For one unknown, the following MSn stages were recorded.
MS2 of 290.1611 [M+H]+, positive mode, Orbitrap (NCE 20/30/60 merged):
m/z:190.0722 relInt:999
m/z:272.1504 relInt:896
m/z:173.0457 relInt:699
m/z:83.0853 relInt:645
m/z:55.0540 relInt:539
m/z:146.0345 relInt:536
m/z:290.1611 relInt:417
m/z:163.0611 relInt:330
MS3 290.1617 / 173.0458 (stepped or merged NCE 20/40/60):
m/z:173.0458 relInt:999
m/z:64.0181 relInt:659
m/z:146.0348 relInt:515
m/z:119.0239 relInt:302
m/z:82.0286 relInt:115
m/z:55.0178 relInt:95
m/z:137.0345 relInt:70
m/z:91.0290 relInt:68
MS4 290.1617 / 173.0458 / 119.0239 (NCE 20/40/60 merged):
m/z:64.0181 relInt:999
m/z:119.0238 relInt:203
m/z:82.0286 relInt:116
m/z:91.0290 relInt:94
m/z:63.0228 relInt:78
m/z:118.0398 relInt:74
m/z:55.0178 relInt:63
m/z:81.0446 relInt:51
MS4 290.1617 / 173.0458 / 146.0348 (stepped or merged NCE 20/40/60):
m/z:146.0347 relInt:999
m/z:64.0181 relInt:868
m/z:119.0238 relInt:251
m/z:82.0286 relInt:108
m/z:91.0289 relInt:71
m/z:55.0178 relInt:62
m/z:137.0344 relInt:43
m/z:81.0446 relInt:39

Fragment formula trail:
C14H20N5O2+, minus C6H15NO gives C8H5N4O+, minus C2H2N2 gives C6H3N2O+
C14H20N5O2+, minus C6H15NO gives C8H5N4O+, minus CHN gives C7H4N3O+
Formula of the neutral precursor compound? C14H19N5O2. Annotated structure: CC(C)(O)C(C)(C)NC(=O)c1ccc(-n2cncn2)nc1. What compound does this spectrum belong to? N-(3-hydroxy-2,3-dimethylbutan-2-yl)-6-(1H-1,2,4-triazol-1-yl)pyridine-3-carboxamide.
